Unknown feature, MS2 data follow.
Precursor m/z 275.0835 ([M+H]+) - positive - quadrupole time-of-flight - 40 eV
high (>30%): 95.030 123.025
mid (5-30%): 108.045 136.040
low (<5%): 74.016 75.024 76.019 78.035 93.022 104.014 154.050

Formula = C14H11FN2O3
Smiles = COC(=O)c1ccnc(NC(=O)c2ccc(F)cc2)c1
